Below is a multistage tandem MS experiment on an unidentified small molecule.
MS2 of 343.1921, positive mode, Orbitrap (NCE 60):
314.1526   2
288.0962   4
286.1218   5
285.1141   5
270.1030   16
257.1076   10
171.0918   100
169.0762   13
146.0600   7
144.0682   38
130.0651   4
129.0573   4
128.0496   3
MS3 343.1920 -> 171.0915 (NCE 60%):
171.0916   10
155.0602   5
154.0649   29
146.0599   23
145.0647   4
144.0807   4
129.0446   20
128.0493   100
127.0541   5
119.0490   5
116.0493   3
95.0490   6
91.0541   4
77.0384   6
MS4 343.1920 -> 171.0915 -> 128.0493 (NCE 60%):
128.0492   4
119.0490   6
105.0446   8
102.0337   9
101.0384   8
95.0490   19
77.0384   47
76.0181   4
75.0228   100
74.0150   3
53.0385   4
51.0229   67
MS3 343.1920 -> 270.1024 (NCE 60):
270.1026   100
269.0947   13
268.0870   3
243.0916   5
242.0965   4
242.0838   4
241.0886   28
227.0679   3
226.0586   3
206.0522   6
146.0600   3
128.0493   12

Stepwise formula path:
C22H23N4+ -(C11H12N2)-> C11H11N2+ -(C2H5N)-> C9H6N+
C22H23N4+ -(C4H11N)-> C18H12N3+
Name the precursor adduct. [M+H]+
Molecular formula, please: C22H22N4
Please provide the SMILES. CCn1c(=NN=c2ccc3ccccc3n2CC)ccc2ccccc21
